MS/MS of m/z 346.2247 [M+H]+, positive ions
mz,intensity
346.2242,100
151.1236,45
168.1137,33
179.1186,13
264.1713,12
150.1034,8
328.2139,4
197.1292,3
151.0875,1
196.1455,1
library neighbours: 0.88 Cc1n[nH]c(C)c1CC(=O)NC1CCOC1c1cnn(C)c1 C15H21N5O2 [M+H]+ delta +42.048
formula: C18H27N5O2
fragments: 179.1186 C10H15N2O+, 168.1137 C8H14N3O+, 151.1236 C9H15N2+
smiles: CCc1nn(C)c(CC)c1CC(=O)NC1CCOC1c1cnn(C)c1
instrument: Bruker timsTOF Pro 2
collision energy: 20 eV
ccs: 187.1
